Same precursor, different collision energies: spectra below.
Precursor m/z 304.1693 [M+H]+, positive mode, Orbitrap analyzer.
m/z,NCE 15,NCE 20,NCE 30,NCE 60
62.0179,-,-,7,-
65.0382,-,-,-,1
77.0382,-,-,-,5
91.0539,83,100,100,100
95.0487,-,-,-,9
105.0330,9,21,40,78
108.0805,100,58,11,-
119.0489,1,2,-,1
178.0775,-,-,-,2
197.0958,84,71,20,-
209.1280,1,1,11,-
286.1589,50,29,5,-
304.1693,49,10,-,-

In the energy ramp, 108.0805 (C7H10N+) starts as the base peak and 91.0539 (C7H7+) ends as it.
{"formula": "C21H21NO", "smiles": "OC(c1ccccc1)C(NCc1ccccc1)c1ccccc1", "name": "2-(benzylamino)-1,2-diphenylethanol"}
